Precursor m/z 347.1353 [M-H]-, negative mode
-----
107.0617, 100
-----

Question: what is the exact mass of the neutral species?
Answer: 348.1420
Question: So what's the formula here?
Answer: C17H21FN4OS
Question: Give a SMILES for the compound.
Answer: Cc1cnccc1NC(=O)NCC1CC(F)CN1Cc1cccs1
Question: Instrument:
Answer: Bruker timsTOF Pro 2
Question: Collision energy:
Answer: 60 eV
Question: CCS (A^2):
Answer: 185.1
